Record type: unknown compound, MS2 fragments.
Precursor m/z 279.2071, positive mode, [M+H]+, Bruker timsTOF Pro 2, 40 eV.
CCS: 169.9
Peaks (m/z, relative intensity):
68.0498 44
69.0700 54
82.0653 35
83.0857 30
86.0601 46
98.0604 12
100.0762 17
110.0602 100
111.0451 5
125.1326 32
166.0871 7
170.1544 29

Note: [M+H]+ assumed; M = 279.2071 - 1.0073 = 278.1998 Da.
Q: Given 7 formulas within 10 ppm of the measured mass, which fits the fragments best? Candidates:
C9H26N8S -1.0 ppm, 67%
C16H26N2O2 +1.4 ppm, 100%
C13H27FN2O3 -2.7 ppm, 54%
C11H27ClN6 +4.5 ppm, 48%
C9H23FN8O +7.0 ppm, 73%
Checked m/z 166.0871 again - fits C9H12NO2+ under C16H26N2O2, nothing fits under C9H23FN8O.
Fragment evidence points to C16H26N2O2; deviation +1.4 ppm, 5 rings plus double bonds.
Fragment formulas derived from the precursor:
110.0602 C6H8NO+, loss of C10H19NO
86.0601 C4H8NO+, loss of C12H19NO
82.0653 C5H8N+, loss of C11H19NO2
69.0700 C5H9+, loss of C11H18N2O2
68.0498 C4H6N+, loss of C12H21NO2
The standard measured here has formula C16H26N2O2 and structure Cc1noc(C)c1CNC(=O)C1(C)CCC(C)C1(C)C.
